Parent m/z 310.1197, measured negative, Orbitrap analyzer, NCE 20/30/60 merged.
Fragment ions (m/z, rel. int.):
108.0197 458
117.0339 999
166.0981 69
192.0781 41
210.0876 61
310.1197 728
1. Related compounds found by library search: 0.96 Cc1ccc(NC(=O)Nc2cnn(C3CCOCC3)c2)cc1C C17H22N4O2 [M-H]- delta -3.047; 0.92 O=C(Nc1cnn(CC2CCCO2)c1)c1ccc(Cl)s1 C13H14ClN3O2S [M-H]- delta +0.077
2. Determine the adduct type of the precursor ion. [M-H]-
3. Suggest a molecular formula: C17H17N3O3
4. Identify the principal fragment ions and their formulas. 166.0981 C8H12N3O-, 117.0339 C8H5O-, 108.0197 C4H2N3O-
5. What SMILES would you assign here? O=C(Nc1cnn(C2CCOCC2)c1)c1cc2ccccc2o1
